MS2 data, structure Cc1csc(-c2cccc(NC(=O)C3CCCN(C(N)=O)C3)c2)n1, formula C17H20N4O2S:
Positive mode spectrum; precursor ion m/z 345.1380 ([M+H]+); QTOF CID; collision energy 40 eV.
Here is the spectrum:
84.081 : 54
94.066 : 4
110.061 : 3
112.077 : 20
127.088 : 14
155.083 : 4
174.038 : 9
189.049 : 5
191.065 : 35
193.062 : 2
203.064 : 6
217.044 : 100
219.041 : 6
229.044 : 7
243.059 : 5
244.057 : 2
284.122 : 4
285.106 : 5
328.111 : 5
CCS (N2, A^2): 175.8
